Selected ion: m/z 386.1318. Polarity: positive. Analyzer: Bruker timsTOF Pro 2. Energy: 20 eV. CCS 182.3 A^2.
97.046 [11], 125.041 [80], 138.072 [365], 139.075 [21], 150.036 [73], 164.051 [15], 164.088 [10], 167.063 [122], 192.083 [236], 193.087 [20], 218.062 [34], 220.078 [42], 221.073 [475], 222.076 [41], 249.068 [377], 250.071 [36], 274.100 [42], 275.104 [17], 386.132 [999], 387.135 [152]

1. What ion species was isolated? [M+H]+
2. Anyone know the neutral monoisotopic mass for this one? 385.1238
3. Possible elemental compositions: C21H21FNO3P (+0.6 ppm), C20H17F2N3O3 (+1.9 ppm), C14H26Cl2FN5S (-6.4 ppm); 124 CHNOPSFCl formulas within 10 ppm
4. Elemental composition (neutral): C20H17F2N3O3
5. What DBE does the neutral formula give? 13
6. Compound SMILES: Cc1cc(N2CC(c3nc(COc4cccc(F)c4)no3)CC2=O)ccc1F
